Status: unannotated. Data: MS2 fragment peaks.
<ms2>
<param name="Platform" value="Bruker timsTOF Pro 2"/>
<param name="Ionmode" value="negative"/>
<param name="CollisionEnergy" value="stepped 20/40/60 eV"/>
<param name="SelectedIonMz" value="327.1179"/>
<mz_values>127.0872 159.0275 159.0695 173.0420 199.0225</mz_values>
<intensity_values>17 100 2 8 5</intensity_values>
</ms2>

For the [M-H]- case the neutral comes to 327.1179 + 1.0073 = 328.1252 Da.
Elemental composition C18H20N2O2S (+1.9 ppm, RDBE 10), picked from 60 formulas within 10 ppm.
Main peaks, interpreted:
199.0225 C12H7OS-, loss of C6H12N2O
173.0420 C11H9S-, loss of C7H10N2O2
159.0275 C10H7S-, loss of C8H12N2O2
127.0872 C6H11N2O-, loss of C12H8OS
The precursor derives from N-cyclopropyl-2-[N-methyl-2-(naphthalen-2-ylsulfanyl)acetamido]acetamide (C18H20N2O2S), SMILES CN(CC(=O)NC1CC1)C(=O)CSc1ccc2ccccc2c1.
